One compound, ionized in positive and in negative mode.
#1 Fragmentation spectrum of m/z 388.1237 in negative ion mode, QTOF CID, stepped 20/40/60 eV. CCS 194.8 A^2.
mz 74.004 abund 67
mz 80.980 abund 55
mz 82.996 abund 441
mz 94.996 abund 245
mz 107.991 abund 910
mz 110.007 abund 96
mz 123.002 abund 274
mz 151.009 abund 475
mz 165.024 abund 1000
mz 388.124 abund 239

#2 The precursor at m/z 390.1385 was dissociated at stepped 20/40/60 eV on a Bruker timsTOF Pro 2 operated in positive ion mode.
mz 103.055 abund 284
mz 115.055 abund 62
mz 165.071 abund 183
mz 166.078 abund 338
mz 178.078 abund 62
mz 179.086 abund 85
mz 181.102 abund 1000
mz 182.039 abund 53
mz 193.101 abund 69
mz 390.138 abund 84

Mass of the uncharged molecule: 389.1310 from 388.1237 as [M-H]-; 389.1312 from 390.1385 as [M+H]+.
FORMULA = C21H19N5OS
FRAGMENTS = from the [M+H]+ precursor, 181.102 C14H13+, 179.086 C14H11+, 103.055 C8H7+
SMILES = O=C(Cn1nnc(-c2cccs2)n1)NC(Cc1ccccc1)c1ccccc1
